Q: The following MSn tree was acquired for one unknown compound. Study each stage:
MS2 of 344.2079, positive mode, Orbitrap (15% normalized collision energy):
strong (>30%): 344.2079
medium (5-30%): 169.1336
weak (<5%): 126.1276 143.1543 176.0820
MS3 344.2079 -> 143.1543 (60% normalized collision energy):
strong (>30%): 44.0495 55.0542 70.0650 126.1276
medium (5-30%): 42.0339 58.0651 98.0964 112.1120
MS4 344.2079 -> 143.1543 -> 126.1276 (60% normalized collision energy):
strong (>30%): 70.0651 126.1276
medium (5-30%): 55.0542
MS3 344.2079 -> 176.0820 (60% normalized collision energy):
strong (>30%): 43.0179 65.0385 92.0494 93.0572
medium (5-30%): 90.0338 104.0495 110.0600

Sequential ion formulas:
C18H26N5O2+ -(C10H7N3O2)-> C8H19N2+ -(H3N)-> C8H16N+
C18H26N5O2+ -(C9H16N2O)-> C9H10N3O+
adduct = [M+H]+
formula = C18H25N5O2
smiles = Cc1nc(-c2cccc(NC(=O)NCCC3CCN(C)CC3)c2)no1
